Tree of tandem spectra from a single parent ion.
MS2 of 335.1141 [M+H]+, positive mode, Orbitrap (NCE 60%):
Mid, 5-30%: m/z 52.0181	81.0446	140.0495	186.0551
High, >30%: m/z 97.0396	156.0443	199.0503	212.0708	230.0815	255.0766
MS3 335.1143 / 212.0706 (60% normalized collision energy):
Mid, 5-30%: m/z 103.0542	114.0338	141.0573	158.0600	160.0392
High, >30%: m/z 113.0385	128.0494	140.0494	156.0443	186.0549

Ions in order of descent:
C18H15N4O3+, minus C5H5N3O gives C13H10NO2+
- Which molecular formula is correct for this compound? C18H14N4O3
- Suggested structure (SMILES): c1ccc(-c2ccc3c(c2)OCCO3)nc1NC(=O)c1cnccn1
